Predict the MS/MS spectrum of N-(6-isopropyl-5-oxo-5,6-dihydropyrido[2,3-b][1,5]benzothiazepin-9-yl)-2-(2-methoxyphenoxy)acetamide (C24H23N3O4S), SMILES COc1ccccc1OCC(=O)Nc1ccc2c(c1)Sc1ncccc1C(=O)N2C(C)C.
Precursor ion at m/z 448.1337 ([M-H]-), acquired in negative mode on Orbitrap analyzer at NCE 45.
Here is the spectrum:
strong (>30%): 123.0446 108.0211
medium (5-30%): 390.1291 375.1054 347.0736 285.0703 268.0179 242.0154 225.1030
weak (<5%): 249.0545 240.0359
